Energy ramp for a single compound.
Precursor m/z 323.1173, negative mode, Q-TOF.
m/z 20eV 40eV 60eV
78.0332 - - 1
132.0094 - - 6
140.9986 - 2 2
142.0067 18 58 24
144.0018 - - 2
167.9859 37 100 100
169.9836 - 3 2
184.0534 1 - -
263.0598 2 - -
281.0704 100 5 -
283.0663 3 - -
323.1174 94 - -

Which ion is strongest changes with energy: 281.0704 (C13H14ClN2O3-) at the low end, 167.9859 (C7H3ClNO2-) at the high end.
1. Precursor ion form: [M-H]-
2. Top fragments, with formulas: 281.0704 C13H14ClN2O3-, 167.9859 C7H3ClNO2-, 142.0067 C6H5ClNO-
3. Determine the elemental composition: C16H21ClN2O3
4. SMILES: CC(C)Oc1c(Cl)cccc1NC(=O)C1CCCC(=O)N1C
